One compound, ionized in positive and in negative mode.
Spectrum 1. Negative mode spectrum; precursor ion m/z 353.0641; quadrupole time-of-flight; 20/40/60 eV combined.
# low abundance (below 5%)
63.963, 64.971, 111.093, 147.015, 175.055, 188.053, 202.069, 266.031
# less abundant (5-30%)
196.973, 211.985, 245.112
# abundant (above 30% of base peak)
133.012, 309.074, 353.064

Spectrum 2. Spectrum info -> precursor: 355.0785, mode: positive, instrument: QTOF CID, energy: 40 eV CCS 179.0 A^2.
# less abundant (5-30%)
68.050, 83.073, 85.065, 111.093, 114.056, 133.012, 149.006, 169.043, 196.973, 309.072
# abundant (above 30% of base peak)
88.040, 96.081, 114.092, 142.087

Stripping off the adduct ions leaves 354.0714 from 353.0641 as [M-H]-, 354.0712 from 355.0785 as [M+H]+.
FORMULA: C15H18N2O4S2
FRAGMENTS: from the [M+H]+ precursor, 142.087 C7H12NO2+; 114.092 C6H12NO+; 114.056 C5H8NO2+; 96.081 C6H10N+; 88.040 C3H6NO2+
SMILES: O=C(O)CN1CCC(NS(=O)(=O)c2csc3ccccc23)CC1
NAME: 2-[4-(1-benzothiophene-3-sulfonamido)piperidin-1-yl]acetic acid
